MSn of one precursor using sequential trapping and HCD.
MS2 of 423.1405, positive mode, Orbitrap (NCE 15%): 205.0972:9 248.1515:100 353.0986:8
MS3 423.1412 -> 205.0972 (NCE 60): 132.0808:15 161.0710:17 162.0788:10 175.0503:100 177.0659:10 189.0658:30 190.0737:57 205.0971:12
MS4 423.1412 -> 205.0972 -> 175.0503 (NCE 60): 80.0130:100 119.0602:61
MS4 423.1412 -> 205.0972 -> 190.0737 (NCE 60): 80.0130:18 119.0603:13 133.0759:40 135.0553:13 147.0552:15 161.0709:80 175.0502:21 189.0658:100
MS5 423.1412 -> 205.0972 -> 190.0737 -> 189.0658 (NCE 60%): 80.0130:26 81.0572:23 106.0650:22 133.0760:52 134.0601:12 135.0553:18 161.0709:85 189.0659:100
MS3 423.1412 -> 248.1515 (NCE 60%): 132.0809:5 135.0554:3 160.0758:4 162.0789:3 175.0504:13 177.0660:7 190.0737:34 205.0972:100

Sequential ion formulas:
C20H27N2O4S2+ -(C9H14O2S2)-> C11H13N2O2+ -(C2H6)-> C9H7N2O2+
C20H27N2O4S2+ -(C9H14O2S2)-> C11H13N2O2+ -(CH3)-> C10H10N2O2+ -(H)-> C10H9N2O2+
ADDUCT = [M+H]+
FORMULA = C20H26N2O4S2
SMILES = CCCN1C(=O)C(C)(C)COc2ccc(NS(=O)(=O)c3ccc(CC)s3)cc21
